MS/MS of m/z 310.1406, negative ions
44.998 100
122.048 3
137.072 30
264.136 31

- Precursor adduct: [M+HCOO]-
- Predicted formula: C13H19N3O3
- Assigned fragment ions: 264.136 C13H18N3O3-, 137.072 C7H9N2O-
- Unsaturation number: 6
- Can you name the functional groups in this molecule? methoxy; urea; pyridine
- Name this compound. 1-(6-methoxy-2-methylpyridin-3-yl)-3-[(oxolan-2-yl)methyl]urea
- What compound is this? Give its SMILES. COc1ccc(NC(=O)NCC2CCCO2)c(C)n1
- MS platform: Orbitrap ID-X
- Collision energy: NCE 20%
